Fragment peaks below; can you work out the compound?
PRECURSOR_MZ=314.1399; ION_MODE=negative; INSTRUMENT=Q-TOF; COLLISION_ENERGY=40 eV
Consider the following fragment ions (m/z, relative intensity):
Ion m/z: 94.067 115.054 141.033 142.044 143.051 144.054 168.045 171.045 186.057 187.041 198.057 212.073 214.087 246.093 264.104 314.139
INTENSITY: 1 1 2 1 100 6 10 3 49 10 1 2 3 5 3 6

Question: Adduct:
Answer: [M-H]-
Question: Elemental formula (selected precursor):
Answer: C18H20NO4-
Question: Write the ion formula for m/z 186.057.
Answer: C11H8NO2-
Question: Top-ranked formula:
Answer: C18H21NO4
Question: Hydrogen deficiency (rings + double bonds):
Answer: 9
Question: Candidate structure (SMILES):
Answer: c1cccc2cc(O)c(C(=O)N3CCC(O)(COC)CC3)cc12
